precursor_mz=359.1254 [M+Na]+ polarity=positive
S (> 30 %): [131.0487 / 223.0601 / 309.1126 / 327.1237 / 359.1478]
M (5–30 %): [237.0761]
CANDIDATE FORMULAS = C21H20O4 (+0.1 ppm), C13H24N2O6S (+2.0 ppm), C12H14F2N10 (-2.7 ppm), C22H21FS (+4.1 ppm), C10H23ClF2N4O4 (-4.2 ppm); 32 CHNOPSFCl formulas within 5 ppm
FORMULA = C21H20O4
FRAGMENTS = 309.1126 C19H17O4+, 131.0487 C9H7O+
SMILES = c12c(OC)cc3c(c1OC(c1ccccc1)CC2=O)C1C(O3)C1(C)C
INSTRUMENT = Orbitrap ID-X
COLLISION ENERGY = NCE 30%
